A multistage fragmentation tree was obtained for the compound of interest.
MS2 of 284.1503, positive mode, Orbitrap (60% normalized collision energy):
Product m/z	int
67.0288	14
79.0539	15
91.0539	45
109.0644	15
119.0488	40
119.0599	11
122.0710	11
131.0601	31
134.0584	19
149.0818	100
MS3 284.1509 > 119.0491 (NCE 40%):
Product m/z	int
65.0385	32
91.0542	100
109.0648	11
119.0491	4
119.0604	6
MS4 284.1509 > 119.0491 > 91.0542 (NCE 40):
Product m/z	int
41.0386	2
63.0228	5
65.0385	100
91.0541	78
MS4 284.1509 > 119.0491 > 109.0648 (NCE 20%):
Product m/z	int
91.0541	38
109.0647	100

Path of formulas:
C15H18N5O+ -(C7H11N5)-> C8H7O+ -(CO)-> C7H7+
1. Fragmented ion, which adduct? [M+H]+
2. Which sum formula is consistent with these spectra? C15H17N5O
3. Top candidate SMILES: n1[nH]c(NC(=O)c2ccc(C)cc2)c2c(CC)nn(C)c12
